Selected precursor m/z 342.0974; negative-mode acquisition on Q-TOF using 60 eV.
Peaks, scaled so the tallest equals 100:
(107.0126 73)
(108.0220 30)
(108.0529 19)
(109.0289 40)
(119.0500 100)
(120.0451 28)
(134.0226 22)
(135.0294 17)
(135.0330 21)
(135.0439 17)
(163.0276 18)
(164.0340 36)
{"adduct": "[M-H]-", "formula": "C18H17NO6", "groups": "carboxylic acid; amide; phenol; benzene ring", "name": "2-[(2,3-dihydro-1,4-benzodioxin-6-yl)formamido]-3-(4-hydroxyphenyl)propanoic acid", "smiles": "O=C(NC(Cc1ccc(O)cc1)C(=O)O)c1ccc2c(c1)OCCO2"}
